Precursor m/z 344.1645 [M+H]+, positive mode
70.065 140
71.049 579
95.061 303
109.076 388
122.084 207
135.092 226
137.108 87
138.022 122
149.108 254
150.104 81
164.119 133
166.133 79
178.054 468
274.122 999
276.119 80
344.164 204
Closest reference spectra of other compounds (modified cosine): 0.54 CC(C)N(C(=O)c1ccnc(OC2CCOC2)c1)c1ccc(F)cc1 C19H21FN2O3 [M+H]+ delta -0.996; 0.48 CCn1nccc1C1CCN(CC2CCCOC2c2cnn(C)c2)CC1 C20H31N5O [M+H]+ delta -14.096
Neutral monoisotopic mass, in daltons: 343.1566
Which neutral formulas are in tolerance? C15H25N3O4S (+1.9 ppm), C18H21F4NO (+3.8 ppm), C19H17N7 (+7.8 ppm); 50 CHNOPSFCl formulas within 10 ppm
Top-ranked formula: C15H25N3O4S
Which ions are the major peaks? 274.122 C11H20N3O3S+; 178.054 C6H12NO3S+; 149.108 C9H13N2+; 135.092 C8H11N2+; 122.084 C7H10N2+; 109.076 C6H9N2+; 95.061 C5H7N2+; 71.049 C4H7O+
Structure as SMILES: Cn1nccc1C1CCCN(S(=O)(=O)CCOC2CCOC2)C1
Instrument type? Bruker timsTOF Pro 2
CE: 40 eV
Collision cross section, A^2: 172.0
